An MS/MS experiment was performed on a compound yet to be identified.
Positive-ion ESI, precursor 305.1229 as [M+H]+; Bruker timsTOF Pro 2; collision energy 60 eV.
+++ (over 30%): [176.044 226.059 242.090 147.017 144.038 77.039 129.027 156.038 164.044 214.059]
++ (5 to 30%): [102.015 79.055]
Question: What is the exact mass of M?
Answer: 304.1147
Question: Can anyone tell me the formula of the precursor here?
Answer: C12H16F3N4O2+
Question: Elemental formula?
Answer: C12H15F3N4O2
Question: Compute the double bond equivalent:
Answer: 6
Question: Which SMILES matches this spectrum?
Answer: c1cnc(N2CCCC(O)(CC(N)=O)C2)nc1C(F)(F)F
